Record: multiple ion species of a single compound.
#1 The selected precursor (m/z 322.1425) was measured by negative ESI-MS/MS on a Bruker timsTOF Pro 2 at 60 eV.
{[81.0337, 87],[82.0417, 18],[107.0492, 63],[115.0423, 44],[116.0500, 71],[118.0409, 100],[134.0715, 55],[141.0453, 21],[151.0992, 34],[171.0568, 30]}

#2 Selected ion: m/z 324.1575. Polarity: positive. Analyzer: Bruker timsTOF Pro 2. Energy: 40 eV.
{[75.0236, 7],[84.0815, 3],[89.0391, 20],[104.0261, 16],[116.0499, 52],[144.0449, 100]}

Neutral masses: 323.1498 from 322.1425 as [M-H]-, 323.1502 from 324.1575 as [M+H]+.
{"formula": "C16H17N7O", "fragments": "from the [M+H]+ precursor, 144.0449 C9H6NO+; 116.0499 C8H6N+; 104.0261 C5H2N3+; 89.0391 C7H5+; 75.0236 C6H3+", "smiles": "n1nc[nH]c1C1CCCCN1C(=O)c1ccc(-n2ccnn2)cc1"}
